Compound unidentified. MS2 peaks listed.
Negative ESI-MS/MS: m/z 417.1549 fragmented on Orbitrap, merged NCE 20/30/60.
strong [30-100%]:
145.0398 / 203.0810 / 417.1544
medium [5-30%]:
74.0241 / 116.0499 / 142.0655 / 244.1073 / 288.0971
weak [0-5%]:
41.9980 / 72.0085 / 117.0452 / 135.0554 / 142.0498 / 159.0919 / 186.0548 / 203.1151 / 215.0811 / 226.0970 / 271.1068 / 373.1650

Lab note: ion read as [M-H]-, so M = 417.1549 + 1.0073 = 418.1622 Da.
Q: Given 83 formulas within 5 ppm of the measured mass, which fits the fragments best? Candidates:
C16H19FN10O3 -0.9 ppm, 96%
C17H31N4O2PS2 -1.0 ppm, 97%
C23H22N4O4 -4.6 ppm, 100%
Note: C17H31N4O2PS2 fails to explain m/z 226.0970, but C23H22N4O4 accounts for it as C13H12N3O-.
Taking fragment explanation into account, C23H22N4O4 ranks highest (-4.6 ppm; RDBE 15).
MS2 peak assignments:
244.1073 C13H14N3O2-, loss of C10H7NO2
203.0810 C11H11N2O2-, loss of C12H10N2O2
145.0398 C8H5N2O-, loss of C15H16N2O3
116.0499 C8H6N-, loss of C15H15N3O4
74.0241 C2H4NO2-, loss of C21H17N3O2; glycinate
Spectrum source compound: C(CC(=O)NC(Cc1c[nH]c2ccccc12)C(=O)O)Cn1cnc2ccccc2c1=O, C23H22N4O4.
Which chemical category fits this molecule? Organic acids and derivatives / Carboxylic acids and derivatives
